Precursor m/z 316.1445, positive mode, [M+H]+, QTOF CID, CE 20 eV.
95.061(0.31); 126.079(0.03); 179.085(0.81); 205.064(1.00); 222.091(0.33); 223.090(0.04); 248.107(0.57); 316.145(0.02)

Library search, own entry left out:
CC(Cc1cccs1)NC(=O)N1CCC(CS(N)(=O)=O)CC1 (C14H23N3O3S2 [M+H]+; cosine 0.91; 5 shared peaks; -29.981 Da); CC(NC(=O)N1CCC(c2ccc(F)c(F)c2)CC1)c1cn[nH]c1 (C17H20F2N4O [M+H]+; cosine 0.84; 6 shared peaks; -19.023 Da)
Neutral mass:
315.1365
State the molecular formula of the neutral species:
C12H21N5O3S
Best-matching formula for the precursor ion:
C12H22N5O3S+
Substructure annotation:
sulfonamide; urea; pyrazole
SMILES:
CC(NC(=O)N1CCCN(S(C)(=O)=O)CC1)c1cn[nH]c1
Assigned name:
4-methanesulfonyl-N-[1-(1H-pyrazol-4-yl)ethyl]-1,4-diazepane-1-carboxamide
